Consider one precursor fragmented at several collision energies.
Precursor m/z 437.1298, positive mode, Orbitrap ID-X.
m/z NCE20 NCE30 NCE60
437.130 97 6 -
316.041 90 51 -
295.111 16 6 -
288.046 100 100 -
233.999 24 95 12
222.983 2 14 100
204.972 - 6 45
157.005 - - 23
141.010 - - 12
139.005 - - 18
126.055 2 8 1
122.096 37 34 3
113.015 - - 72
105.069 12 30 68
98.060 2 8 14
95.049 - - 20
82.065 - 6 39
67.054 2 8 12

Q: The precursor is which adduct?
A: [M+H]+
Q: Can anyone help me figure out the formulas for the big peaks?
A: 233.999 C8H9ClNO3S+; 204.972 C7H6ClO3S+; 141.010 C7H6ClO+; 122.096 C8H12N+; 113.015 C6H6Cl+; 105.069 C8H9+; 98.060 C5H8NO+; 95.049 C6H7O+
Q: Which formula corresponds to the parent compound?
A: C21H25ClN2O4S
Q: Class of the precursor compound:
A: Benzenoids / Benzene and substituted derivatives
Q: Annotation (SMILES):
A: COc1ccc(Cl)cc1S(=O)(=O)N1CCC(C(=O)NCCc2ccccc2)CC1
